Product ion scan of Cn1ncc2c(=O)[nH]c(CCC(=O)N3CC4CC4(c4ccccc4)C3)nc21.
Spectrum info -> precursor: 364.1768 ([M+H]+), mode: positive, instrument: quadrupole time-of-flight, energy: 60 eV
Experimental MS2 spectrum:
m/z 91.0548,6(C7H7+) 115.0544,2(C9H7+) 118.0656,5(C8H8N+) 119.0732,13(C8H9N+) 124.0509,75 127.0546,2(C10H7+) 128.0623,13(C10H8+) 132.0560,3 136.0508,12 159.0672,36(C8H7N4+) 177.0778,100(C8H9N4O+) 205.0719,12(C9H9N4O2+)
Ion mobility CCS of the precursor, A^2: 193.6
